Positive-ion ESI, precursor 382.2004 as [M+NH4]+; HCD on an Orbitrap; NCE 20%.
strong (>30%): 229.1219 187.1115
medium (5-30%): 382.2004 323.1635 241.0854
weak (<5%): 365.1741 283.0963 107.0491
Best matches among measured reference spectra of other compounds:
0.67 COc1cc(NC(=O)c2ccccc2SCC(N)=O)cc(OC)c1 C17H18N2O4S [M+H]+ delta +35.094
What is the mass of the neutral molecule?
364.1675
Chemical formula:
C23H24O4
Unsaturation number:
12
Compound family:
Benzene and substituted derivatives / Diphenylmethanes
Structure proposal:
CC(=O)Oc1ccc(C(=C2CCCCC2)c2ccc(OC(C)=O)cc2)cc1
Substance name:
cyclofenil
